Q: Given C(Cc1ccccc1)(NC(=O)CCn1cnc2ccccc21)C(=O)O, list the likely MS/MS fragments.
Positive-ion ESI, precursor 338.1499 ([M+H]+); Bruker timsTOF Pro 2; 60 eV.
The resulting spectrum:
[
77.0388 -> 330 [C6H5+]
79.0545 -> 465 [C6H7+]
91.0546 -> 275 [C7H7+]
92.0521 -> 77
103.0546 -> 999 [C8H7+]
105.0701 -> 104 [C8H9+]
107.0495 -> 180
118.0530 -> 503 [C7H6N2+]
119.0607 -> 528 [C7H7N2+]
120.0812 -> 139 [C8H10N+]
128.0499 -> 608 [C9H6N+]
131.0610 -> 188 [C8H7N2+]
145.0398 -> 63
145.0772 -> 77 [C9H9N2+]
146.0602 -> 84 [C9H8NO+]
191.0829 -> 58
]
